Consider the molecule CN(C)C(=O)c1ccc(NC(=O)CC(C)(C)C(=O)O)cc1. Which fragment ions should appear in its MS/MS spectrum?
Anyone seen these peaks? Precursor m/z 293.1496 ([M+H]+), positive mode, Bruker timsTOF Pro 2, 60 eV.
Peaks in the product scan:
m/z          Abund
72.045       10
90.035       14
91.055       4
92.050       100
106.066      10
118.030      7
119.037      9
120.045      97
132.046      5
135.092      54
146.024      19
160.040      11
Collision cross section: 175.1
